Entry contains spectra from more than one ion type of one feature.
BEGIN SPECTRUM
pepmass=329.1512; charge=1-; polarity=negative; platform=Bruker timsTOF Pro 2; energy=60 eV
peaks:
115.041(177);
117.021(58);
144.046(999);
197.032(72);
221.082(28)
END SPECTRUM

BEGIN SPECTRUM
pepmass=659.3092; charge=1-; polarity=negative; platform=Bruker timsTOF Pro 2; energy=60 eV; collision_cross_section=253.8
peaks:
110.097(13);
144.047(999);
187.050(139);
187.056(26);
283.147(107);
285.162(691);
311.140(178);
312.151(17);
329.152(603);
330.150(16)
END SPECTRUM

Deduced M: 330.1585 from 329.1512 as [M-H]-, 330.1582 from 659.3092 as [2M-H]-.
1. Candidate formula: C18H22N2O4
2. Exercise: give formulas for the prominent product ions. from the [2M-H]- precursor, 329.152 C18H21N2O4-, 311.140 C18H19N2O3-, 285.162 C17H21N2O2-, 187.050 C10H7N2O2-, 144.047 C9H6NO-
3. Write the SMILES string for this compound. CC(C)CC(CNC(=O)c1cccc(-c2cnco2)c1)CC(=O)O
4. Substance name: (3S)-5-methyl-3-({[3-(1,3-oxazol-5-yl)phenyl]formamido}methyl)hexanoic acid
